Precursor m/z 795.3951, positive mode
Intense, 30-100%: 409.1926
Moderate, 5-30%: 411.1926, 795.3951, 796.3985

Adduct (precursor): [2M+Na]+. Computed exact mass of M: 386.2028. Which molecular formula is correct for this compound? C22H30N2O2S. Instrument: Bruker timsTOF Pro 2. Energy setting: 20 eV. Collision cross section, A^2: 285.0.
